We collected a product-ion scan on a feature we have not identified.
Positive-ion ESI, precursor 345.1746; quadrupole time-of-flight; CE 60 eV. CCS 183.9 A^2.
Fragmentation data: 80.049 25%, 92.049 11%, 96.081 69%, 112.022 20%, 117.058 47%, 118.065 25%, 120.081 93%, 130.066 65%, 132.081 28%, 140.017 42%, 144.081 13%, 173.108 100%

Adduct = [M+H]+
Neutral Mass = 344.1671
Precursor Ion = C18H25N4OS+
Formula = C18H24N4OS
Rdbe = 9
Groups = tertiary amine, urea, pyridine, pyrrolidine, thiophene
Smiles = Cc1cscc1NC(=O)N(C)CC1CCN(C)C1c1cccnc1
Name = 3-methyl-3-{[(2R,3S)-1-methyl-2-(pyridin-3-yl)pyrrolidin-3-yl]methyl}-1-(4-methylthiophen-3-yl)urea
